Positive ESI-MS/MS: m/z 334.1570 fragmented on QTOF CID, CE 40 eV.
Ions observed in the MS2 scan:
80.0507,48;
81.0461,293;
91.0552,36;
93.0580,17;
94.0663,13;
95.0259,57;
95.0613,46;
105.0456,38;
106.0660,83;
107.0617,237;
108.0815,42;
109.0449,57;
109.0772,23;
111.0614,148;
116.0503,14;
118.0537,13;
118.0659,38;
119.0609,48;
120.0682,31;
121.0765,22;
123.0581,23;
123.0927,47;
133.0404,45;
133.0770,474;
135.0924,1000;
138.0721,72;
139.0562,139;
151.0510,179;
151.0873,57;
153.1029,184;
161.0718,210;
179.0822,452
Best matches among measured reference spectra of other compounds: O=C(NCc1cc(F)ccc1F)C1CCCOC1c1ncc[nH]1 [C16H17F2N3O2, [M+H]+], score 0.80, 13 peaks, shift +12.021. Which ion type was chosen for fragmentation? [M+H]+. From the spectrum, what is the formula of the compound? C17H20FN3O3. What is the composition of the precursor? C17H21FN3O3+. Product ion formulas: 139.0562 C8H8FO+, 138.0721 C8H9FN+, 120.0682 C7H8N2+, 119.0609 C7H7N2+, 111.0614 C7H8F+, 109.0449 C7H6F+. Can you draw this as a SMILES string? n1ccc(C2OCCCC2C(=O)NCc2ccc(CO)c(F)c2)[nH]1. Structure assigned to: (2R,3R)-N-{[3-fluoro-4-(hydroxymethyl)phenyl]methyl}-2-(1H-pyrazol-5-yl)oxane-3-carboxamide.
